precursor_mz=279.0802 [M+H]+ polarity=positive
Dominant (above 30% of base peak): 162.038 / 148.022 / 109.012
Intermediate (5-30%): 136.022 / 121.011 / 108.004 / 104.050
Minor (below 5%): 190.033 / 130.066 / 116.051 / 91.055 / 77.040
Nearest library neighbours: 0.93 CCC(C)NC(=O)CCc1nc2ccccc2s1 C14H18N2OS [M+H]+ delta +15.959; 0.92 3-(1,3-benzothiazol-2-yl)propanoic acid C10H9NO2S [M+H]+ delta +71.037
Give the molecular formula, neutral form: C13H14N2O3S
Assign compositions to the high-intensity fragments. 162.038 C9H8NS+; 148.022 C8H6NS+; 136.022 C7H6NS+
Proposed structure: COC(=O)CNC(=O)CCc1nc2ccccc2s1
Instrument: Bruker timsTOF Pro 2
CE: 60 eV
CCS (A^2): 162.2
